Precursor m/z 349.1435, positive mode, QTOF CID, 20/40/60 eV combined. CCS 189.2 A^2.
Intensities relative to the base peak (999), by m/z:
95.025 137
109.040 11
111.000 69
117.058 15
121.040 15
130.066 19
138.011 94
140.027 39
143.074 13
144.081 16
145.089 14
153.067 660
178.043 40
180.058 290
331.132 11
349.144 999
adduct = [M+H]+
formula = C17H21ClN4O2
groups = amide; methoxy; aniline nitrogen; benzene ring; pyrrolidine; pyrazole; aryl chloride
smiles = C(Cn1ccc(C(=O)NC2CCN(c3ccc(Cl)cc3)C2)n1)OC
